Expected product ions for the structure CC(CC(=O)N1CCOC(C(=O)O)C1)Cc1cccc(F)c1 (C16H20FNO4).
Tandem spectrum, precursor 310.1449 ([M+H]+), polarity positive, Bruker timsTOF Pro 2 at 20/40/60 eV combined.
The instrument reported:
+++ (over 30%): 109.0456 [C7H6F+]; 132.0663 [C5H10NO3+]; 179.0876 [C11H12FO+]
++ (5 to 30%): 310.1458 [C16H21FNO4+]; 86.0607 [C4H8NO+]; 161.0771 [C11H10F+]; 146.0537 [C10H7F+]; 83.0298
+ (up to 5%): 151.0932 [C10H12F+]; 264.1403 [C15H19FNO2+]; 123.0613 [C8H8F+]
